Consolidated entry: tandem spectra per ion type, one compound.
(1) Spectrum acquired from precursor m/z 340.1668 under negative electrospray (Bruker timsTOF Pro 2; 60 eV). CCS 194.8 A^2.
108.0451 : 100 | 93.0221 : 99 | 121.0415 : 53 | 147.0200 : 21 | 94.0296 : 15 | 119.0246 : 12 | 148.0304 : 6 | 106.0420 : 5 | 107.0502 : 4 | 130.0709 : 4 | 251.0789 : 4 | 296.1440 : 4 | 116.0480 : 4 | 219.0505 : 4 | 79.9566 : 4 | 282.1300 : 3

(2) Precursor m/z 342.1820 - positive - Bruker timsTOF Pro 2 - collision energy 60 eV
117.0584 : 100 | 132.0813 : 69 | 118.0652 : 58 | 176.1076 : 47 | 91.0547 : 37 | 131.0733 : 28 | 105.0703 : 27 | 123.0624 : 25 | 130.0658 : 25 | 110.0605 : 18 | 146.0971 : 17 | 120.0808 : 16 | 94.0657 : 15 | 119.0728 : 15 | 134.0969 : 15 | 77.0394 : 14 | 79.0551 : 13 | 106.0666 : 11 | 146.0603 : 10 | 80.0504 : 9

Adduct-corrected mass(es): 341.1741 from 340.1668 as [M-H]-, 341.1747 from 342.1820 as [M+H]+.
formula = C19H23N3O3
fragments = from the [M+H]+ precursor, 176.1076 C11H14NO+, 132.0813 C9H10N+, 118.0652 C8H8N+, 117.0584 C8H7N+, 91.0547 C7H7+
smiles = COc1cc(CNC(=O)c2ccc(C)c(N3CCOCC3)c2)ccn1
